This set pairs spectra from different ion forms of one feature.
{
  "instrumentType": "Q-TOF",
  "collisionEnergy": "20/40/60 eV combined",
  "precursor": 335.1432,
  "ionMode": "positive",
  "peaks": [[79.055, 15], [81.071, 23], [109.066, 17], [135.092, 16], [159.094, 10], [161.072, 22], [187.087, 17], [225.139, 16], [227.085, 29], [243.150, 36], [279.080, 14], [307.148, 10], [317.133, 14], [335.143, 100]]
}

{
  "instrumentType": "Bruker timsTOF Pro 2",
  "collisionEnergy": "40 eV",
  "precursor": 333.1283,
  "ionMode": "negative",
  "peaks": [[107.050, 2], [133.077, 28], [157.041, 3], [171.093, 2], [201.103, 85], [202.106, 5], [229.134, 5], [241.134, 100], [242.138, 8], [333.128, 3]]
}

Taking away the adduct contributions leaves 334.1359 from 335.1432 as [M+H]+; 334.1356 from 333.1283 as [M-H]-.
Formula: C17H22N2O3S
Fragments: from the [M+H]+ precursor, 243.150 C15H19N2O+, 227.085 C10H15N2O2S+, 187.087 C11H11N2O+, 161.072 C9H9N2O+, 81.071 C6H9+
Smiles: C=C1CC(C)(C(=O)Nc2ccc(C)c(N3CCCS3(=O)=O)c2)C1
